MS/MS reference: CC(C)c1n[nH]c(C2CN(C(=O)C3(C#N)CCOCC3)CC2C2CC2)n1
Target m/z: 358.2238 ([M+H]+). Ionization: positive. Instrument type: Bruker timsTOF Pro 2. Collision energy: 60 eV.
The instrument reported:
80.050 : 100
82.065 : 16
96.056 : 22
97.064 : 19
108.056 : 19
112.087 : 51
122.072 : 20
124.087 : 21
125.095 : 52
135.079 : 19
138.103 : 59
150.104 : 50
162.103 : 50
175.111 : 17
176.118 : 84
178.135 : 29
188.119 : 59
190.133 : 31
191.131 : 47
192.147 : 41
CCS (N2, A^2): 186.9
